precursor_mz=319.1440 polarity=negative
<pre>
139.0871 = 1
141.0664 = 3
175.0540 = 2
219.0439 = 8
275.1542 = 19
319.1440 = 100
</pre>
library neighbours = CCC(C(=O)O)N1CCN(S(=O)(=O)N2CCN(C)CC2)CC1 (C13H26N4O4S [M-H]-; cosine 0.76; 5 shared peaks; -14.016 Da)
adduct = [M-H]-
neutral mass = 320.1518
formula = C12H24N4O4S
fragments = 275.1542 C11H23N4O2S-, 219.0439 C7H11N2O4S-, 141.0664 C6H9N2O2-
smiles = CC(C(=O)O)N1CCN(S(=O)(=O)N2CCN(C)CC2)CC1
name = 2-{4-[(4-methylpiperazin-1-yl)sulfonyl]piperazin-1-yl}propanoic acid
instrument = Orbitrap ID-X
collision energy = NCE 20
